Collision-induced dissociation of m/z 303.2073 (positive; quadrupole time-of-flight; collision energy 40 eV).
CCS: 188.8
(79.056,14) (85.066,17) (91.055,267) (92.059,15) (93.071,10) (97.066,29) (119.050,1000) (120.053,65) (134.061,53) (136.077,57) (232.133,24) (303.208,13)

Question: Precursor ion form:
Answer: [M+H]+
Question: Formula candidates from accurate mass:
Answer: C11H26N8S (-0.3 ppm), C18H26N2O2 (+2.0 ppm), C15H30N2O2S (-9.2 ppm); 10 CHNOPSFCl formulas within 10 ppm
Question: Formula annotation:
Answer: C18H26N2O2
Question: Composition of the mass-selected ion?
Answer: C18H27N2O2+
Question: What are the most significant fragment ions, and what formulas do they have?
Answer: 136.077 C8H10NO+; 134.061 C8H8NO+; 119.050 C8H7O+; 91.055 C7H7+
Question: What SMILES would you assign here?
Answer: O=C(NCC1CCCCO1)c1cccc(CN2CCCC2)c1
